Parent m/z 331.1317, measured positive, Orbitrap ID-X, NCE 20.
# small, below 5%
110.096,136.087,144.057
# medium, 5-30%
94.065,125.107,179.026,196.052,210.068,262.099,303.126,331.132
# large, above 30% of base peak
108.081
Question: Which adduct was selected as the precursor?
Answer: [M+H]+
Question: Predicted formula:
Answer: C17H19ClN4O
Question: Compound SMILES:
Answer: Cn1nnc2c1CCC(NC(=O)C1CC1c1ccc(Cl)cc1)C2
